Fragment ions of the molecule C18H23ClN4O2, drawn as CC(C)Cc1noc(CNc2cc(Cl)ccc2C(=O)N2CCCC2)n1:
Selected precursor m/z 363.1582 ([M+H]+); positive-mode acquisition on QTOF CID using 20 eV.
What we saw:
292.085 (100) C14H15ClN3O2+
363.159 (84) C18H24ClN4O2+
237.080 (69) C12H14ClN2O+
72.081 (38) C4H10N+
345.148 (23) C18H22ClN4O+
166.006 (22) C8H5ClNO+
264.090 (11) C13H15ClN3O+
168.021 (9) C8H7ClNO+
125.071 (6) C6H9N2O+
100.076 (6) C5H10NO+
98.060 (4) C5H8NO+
Ion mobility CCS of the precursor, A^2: 185.8
